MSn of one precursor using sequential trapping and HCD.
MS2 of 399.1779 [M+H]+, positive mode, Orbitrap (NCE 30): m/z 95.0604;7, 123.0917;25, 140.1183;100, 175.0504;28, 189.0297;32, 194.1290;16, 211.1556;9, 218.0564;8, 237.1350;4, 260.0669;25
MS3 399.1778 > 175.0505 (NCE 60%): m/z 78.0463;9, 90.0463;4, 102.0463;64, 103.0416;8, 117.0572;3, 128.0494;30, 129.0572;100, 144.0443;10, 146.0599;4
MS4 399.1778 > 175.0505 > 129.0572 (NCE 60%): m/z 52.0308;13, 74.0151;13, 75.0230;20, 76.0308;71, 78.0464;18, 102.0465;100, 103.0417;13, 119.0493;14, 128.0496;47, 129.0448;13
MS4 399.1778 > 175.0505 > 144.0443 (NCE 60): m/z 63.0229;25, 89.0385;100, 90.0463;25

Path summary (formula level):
C19H23N6O4+ -(C10H16N4O2)-> C9H7N2O2+ -(NO2)-> C9H7N+
C19H23N6O4+ -(C10H16N4O2)-> C9H7N2O2+ -(HNO)-> C9H6NO+
formula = C19H22N6O4
smiles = Cc1[nH]ncc1CCCNC(=O)CCNC(=O)c1cc2cccc([N+](=O)[O-])c2[nH]1
